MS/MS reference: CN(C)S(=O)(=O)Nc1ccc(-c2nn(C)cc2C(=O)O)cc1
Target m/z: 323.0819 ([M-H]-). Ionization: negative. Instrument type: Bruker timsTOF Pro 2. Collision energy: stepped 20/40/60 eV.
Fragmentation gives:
mz,intensity,formula
115.030,30,
128.038,28,
154.041,42,C9H4N3-
155.049,451,
170.073,368,C10H8N3-
214.062,999,C11H8N3O2-
234.034,24,C10H8N3O2S-
278.023,34,C11H8N3O4S-
CCS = 190.6
